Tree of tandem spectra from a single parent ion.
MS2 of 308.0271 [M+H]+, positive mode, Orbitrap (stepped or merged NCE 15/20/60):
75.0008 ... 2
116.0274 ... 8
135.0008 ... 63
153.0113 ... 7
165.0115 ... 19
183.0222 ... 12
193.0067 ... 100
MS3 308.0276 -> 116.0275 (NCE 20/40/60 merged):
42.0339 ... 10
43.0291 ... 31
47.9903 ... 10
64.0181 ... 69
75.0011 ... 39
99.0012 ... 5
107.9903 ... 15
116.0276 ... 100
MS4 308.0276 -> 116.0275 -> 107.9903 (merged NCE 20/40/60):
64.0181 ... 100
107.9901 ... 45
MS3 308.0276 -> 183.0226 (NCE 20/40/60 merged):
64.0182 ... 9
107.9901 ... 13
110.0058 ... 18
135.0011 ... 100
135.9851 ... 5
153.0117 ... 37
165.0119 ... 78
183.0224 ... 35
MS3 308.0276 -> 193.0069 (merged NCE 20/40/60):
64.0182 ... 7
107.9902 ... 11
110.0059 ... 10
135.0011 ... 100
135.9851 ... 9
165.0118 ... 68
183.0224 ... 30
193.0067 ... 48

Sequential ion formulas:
C11H10N5O2S2+ -(C8H4N2O2S)-> C3H6N3S+
C11H10N5O2S2+ -(C3H5N3S)-> C8H5N2O2S+
Composition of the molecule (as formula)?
C11H9N5O2S2
Elucidated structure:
Cc1nnc(NC(=O)Cn2cnc3sccc3c2=O)s1
